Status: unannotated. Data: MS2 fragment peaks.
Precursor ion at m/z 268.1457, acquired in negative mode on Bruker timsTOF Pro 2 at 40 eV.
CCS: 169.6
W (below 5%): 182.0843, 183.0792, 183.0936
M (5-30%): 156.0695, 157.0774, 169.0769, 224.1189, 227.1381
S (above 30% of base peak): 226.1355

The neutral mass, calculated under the [M-H]- assumption, is 268.1457 + 1.0073 = 269.1530 Da.
Of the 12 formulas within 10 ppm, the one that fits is C16H19N3O (+0.6 ppm, RDBE 9).
Product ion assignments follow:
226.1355 C14H16N3-, loss of ketene (C2H2O)
224.1189 C14H14N3-, loss of C2H4O
169.0769 C11H9N2-, loss of C5H9NO
157.0774 C10H9N2-, loss of C6H9NO
156.0695 C10H8N2-, loss of C6H10NO
Taken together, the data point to c1cccc(-c2c[nH]c(C3CCCN(C(C)=O)C3)n2)c1 (C16H19N3O).
